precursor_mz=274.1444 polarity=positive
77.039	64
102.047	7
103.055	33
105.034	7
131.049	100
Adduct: [M+H]+
Formula: C16H19NO3
Name: rac-(2R,4R)-1-[(1-benzofuran-2-yl)methyl]-2-methylpiperidine-4-carboxylic acid
Smiles: CC1CC(C(=O)O)CCN1Cc1cc2ccccc2o1
Instrument: Bruker timsTOF Pro 2
Collision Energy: 60 eV
Ccs: 164.1
